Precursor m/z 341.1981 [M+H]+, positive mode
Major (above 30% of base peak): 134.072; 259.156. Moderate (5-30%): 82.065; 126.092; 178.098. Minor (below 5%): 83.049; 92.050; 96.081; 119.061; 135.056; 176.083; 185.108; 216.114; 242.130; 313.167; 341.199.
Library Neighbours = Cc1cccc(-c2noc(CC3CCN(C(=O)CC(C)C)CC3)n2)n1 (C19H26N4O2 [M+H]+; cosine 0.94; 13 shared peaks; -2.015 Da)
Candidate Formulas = C17H29N2O3P (-2.2 ppm), C19H24N4O2 (+2.6 ppm), C19H32OS2 (+4.0 ppm), C12H29N4O5P (+9.6 ppm); 37 CHNOPSFCl formulas within 10 ppm
Formula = C19H24N4O2
Groups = amide; pyridine; piperidine
Smiles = Cc1cccc(-c2noc(CC3CCN(C(=O)C4CCC4)CC3)n2)n1
Instrument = Bruker timsTOF Pro 2
Collision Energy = 40 eV
Ccs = 174.3
